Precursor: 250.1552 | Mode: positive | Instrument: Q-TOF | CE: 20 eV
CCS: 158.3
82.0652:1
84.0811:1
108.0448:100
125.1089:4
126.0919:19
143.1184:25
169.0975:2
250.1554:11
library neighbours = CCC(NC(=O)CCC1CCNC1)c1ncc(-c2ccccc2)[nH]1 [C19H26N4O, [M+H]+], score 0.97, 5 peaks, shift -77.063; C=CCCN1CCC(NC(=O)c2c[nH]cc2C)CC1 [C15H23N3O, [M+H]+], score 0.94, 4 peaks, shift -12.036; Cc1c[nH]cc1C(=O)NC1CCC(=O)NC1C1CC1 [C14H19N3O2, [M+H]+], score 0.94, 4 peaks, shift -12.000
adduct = [M+H]+
formula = C13H19N3O2
fragments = 143.1184 C7H15N2O+, 126.0919 C7H12NO+, 125.1089 C7H13N2+, 108.0448 C6H6NO+
rdbe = 6
smiles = N(C(=O)c1[nH]ccc1C)C1CCC(=O)NC1(C)C
